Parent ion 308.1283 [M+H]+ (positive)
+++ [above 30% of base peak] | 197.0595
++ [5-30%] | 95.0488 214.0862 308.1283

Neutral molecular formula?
C19H17NO3
Formula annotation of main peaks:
214.0862 C13H12NO2+; 197.0595 C13H9O2+; 95.0488 C6H7O+
Elucidated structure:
c1cocc1CCNC(=O)c1ccc(Oc2ccccc2)cc1
MS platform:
Orbitrap ID-X
Collision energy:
15% (normalized)
